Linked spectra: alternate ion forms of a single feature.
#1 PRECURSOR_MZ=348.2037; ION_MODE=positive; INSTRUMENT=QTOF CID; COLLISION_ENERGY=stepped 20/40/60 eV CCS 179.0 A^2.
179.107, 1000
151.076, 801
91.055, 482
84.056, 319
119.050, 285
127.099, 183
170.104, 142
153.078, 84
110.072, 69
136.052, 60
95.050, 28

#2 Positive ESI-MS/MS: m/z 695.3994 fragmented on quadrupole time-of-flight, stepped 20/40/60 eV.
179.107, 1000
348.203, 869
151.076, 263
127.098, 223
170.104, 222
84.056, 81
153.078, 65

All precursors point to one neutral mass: 347.1964 from 348.2037 as [M+H]+; 347.1961 from 695.3994 as [2M+H]+.
1. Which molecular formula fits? C17H25N5O3
2. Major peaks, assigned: from the [2M+H]+ precursor, 348.203 C17H26N5O3+, 179.107 C11H15O2+, 170.104 C6H12N5O+, 151.076 C9H11O2+, 127.098 C5H11N4+
3. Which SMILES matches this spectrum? CCOc1ccc(C(C)NC(=O)NC(C)c2nncn2C)cc1OC
